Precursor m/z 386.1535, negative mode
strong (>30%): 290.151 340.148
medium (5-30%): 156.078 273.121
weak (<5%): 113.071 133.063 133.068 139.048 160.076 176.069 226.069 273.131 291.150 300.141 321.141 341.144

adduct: [M+HCOO]-
formula: C16H21F2N3O3
fragments: 340.148 C16H20F2N3O3-, 290.151 C15H20N3O3-, 156.078 C6H10N3O2-
rdbe: 7
name: N-{1-[2-(difluoromethoxy)phenyl]propyl}-4-methyl-3-oxopiperazine-1-carboxamide
smiles: C1(=O)CN(C(=O)NC(CC)c2ccccc2OC(F)F)CCN1C
instrument: Bruker timsTOF Pro 2
collision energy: 20/40 eV combined
ccs: 187.9
